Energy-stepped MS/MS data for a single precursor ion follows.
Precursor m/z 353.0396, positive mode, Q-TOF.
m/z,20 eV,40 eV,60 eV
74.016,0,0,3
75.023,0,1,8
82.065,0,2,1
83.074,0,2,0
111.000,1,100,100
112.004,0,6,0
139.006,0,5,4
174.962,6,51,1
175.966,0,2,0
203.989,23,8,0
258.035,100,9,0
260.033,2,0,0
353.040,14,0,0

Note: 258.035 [C11H13ClNO2S+] is the top peak at low CE, replaced by 111.000 [C6H4Cl+] once the energy is high.
Q: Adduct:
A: [M+H]+
Q: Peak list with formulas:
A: 258.035 C11H13ClNO2S+; 203.989 C7H7ClNO2S+; 174.962 C6H4ClO2S+; 111.000 C6H4Cl+
Q: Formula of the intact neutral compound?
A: C12H17ClN2O4S2
Q: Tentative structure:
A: CS(=O)(=O)NC1CCCN(S(=O)(=O)c2cccc(Cl)c2)C1
